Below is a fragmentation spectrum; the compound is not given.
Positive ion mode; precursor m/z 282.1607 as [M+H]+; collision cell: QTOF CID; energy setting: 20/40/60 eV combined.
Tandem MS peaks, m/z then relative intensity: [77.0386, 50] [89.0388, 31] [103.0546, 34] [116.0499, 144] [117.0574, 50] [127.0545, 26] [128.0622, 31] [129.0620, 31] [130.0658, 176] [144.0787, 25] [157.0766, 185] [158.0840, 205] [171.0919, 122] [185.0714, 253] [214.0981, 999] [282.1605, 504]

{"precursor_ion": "C17H20N3O+", "formula": "C17H19N3O", "rdbe": "10", "smiles": "Cn1nc(-c2ccccc2)cc1C(=O)N1CCC12CCC2"}
